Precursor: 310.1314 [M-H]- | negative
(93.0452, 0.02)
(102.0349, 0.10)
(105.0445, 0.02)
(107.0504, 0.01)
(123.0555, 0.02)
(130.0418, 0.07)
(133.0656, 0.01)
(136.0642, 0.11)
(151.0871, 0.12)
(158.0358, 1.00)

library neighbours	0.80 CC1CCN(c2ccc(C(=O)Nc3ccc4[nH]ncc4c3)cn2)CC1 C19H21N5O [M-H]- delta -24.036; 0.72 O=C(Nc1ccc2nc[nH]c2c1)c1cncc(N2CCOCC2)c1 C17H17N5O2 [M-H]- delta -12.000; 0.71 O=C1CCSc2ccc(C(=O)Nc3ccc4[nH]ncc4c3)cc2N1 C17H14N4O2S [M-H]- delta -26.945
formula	C16H17N5O2
fragments	158.0358 C8H4N3O-; 151.0871 C8H11N2O-; 130.0418 C7H4N3-; 102.0349 C7H4N-
rdbe	11
groups	amide; benzene ring; pyrazole
smiles	CCc1n[nH]c(=O)c(C(=O)Nc2ccc3[nH]ncc3c2)c1CC
instrument	Bruker timsTOF Pro 2
collision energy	60 eV
ccs	178.7
